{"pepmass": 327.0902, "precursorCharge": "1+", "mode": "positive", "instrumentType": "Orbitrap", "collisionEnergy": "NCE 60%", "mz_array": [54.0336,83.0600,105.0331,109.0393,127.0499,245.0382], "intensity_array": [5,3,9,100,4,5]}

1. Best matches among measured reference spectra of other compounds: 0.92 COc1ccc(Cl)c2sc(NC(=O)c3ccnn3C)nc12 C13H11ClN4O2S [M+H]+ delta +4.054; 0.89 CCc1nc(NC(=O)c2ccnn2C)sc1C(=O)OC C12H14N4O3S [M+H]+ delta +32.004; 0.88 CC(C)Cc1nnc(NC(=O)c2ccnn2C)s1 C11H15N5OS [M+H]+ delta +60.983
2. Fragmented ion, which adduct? [M+H]+
3. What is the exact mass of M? 326.0837
4. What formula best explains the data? C16H14N4O2S
5. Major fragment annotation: 245.0382 C12H9N2O2S+, 109.0393 C5H5N2O+
6. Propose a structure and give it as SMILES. c1ccc(-c2nc(NC(=O)c3ccnn3C)sc2C(C)=O)cc1
